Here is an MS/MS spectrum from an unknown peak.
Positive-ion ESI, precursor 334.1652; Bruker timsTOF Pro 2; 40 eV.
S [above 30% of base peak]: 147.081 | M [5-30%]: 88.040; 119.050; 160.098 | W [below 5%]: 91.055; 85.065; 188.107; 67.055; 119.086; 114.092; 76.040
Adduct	[M+H]+
Formula	C18H23NO5
Smiles	O=C(O)CN(C(=O)Cc1ccc2c(c1)CCCO2)C1CCOCC1
Name	2-[2-(3,4-dihydro-2H-1-benzopyran-6-yl)-N-(oxan-4-yl)acetamido]acetic acid
